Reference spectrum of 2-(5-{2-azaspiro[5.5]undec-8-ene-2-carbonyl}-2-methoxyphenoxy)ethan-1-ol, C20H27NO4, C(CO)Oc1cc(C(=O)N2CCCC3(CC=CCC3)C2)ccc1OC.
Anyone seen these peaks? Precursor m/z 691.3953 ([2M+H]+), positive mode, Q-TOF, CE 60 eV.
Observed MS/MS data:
strong (>30%): 346.2018 195.0657
medium (5-30%): 178.1227
weak (<5%): 150.1283
CCS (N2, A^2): 260.1
